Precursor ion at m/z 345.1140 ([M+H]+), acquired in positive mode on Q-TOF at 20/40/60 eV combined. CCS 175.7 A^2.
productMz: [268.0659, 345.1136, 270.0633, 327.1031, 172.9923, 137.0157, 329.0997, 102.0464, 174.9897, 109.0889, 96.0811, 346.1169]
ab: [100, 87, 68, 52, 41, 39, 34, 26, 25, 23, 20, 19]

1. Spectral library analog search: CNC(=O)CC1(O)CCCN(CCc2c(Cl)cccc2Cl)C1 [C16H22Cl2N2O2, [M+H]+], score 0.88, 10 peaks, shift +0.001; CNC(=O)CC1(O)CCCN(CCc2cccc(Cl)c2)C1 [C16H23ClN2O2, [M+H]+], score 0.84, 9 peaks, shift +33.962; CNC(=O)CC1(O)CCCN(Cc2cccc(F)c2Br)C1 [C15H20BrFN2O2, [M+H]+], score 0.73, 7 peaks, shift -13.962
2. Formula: C16H22Cl2N2O2
3. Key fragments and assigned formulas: 327.1031 C16H21Cl2N2O+; 268.0659 C14H16Cl2N+; 172.9923 C8H7Cl2+
4. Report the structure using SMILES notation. N1(CCc2cc(Cl)cc(Cl)c2)CCCC(O)(CC(=O)NC)C1
5. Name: 2-{1-[2-(3,5-dichlorophenyl)ethyl]-3-hydroxypiperidin-3-yl}-N-methylacetamide
